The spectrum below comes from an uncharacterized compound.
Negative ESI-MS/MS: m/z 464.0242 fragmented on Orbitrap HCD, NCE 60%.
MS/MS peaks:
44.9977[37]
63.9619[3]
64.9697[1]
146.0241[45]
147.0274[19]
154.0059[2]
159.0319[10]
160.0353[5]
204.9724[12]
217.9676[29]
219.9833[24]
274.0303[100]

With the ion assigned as [M+HCOO]-, the free molecule has mass 464.0242 - 44.9982 = 419.0260.
Within 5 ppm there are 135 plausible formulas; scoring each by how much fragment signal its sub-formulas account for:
C12H8F3N7O5S +0.1 ppm, 100%
C18H9N7O2S2 +0.2 ppm, 100%
C16H18ClNO6S2 -1.0 ppm, 100%
Tie-break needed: C16H18ClNO6S2 = C18H9N7O2S2 on fragment coverage. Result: C16H18ClNO6S2 (-1.0 ppm, RDBE 8).
Here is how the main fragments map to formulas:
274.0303 C11H13ClNO3S-, loss of C6H6O5S
219.9833 C7H7ClNO3S-, loss of C10H12O5S
217.9676 C7H5ClNO3S-, loss of C10H14O5S
204.9724 C7H6ClO3S-, loss of C10H13NO5S
The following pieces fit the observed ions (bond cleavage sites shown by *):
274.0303 *C1CCN(S(=O)(=O)c2ccc(OC)c(Cl)c2)C1
219.9833 *N(*)S(=O)(=O)c1ccc(OC)c(Cl)c1
217.9676 *N(*)S(=O)(=O)c1ccc(OC)c(Cl)c1
204.9724 *S(=O)(=O)c1ccc(OC)c(Cl)c1
Output: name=1-((3-chloro-4-methoxyphenyl)sulfonyl)-3-((furan-2-ylmethyl)sulfonyl)pyrrolidine; formula=C16H18ClNO6S2; smiles=COc1ccc(S(=O)(=O)N2CCC(S(=O)(=O)Cc3ccco3)C2)cc1Cl
